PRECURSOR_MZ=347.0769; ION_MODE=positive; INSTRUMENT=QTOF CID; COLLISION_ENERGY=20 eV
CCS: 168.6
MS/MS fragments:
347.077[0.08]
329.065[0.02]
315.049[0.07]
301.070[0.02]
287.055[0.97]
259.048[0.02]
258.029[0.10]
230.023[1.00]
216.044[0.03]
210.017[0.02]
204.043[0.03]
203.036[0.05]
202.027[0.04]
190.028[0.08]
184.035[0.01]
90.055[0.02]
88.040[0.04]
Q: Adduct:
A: [M+H]+
Q: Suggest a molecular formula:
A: C13H10F4N4O3
Q: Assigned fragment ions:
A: 315.049 C12H7F4N4O2+, 287.055 C11H7F4N4O+, 258.029 C10H4F4N3O+
Q: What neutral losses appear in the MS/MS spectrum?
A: CH4O (methanol) to 315.049
Q: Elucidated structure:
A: COC(=O)CNC(=O)c1nnn(-c2cccc(F)c2)c1C(F)(F)F
Q: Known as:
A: methyl 2-{[1-(3-fluorophenyl)-5-(trifluoromethyl)-1H-1,2,3-triazol-4-yl]formamido}acetate
